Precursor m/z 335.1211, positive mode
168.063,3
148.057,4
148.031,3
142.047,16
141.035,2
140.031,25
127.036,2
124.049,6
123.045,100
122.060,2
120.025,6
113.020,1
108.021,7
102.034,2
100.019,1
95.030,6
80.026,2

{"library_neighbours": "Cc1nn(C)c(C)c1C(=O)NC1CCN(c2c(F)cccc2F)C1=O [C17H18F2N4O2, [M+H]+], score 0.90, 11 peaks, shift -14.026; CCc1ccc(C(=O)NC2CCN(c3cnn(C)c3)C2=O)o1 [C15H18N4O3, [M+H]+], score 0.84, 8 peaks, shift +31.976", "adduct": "[M+H]+", "formula": "C17H16F2N2O3", "fragments": "142.047 C7H6F2N+; 140.031 C7H4F2N+; 120.025 C7H3FN+; 95.030 C6H4F+", "groups": "amide; lactam; benzene ring; furan; aryl fluoride", "smiles": "O=C1C(NC(=O)c2ccc(CC)o2)CCN1c1c(F)cccc1F", "instrument": "Bruker timsTOF Pro 2", "collision_energy": "60 eV", "ccs": "176.5"}
